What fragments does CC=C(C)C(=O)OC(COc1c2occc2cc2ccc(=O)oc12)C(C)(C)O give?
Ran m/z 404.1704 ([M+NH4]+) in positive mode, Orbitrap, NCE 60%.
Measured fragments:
55.0543   1000
67.0542   168
83.0491   423
101.0598   74
129.0337   57
145.0286   183
147.0442   95
157.0285   221
171.0444   75
171.0808   58
173.0237   874
175.0394   67
199.0393   131
201.0185   342
203.0341   366
227.0707   47
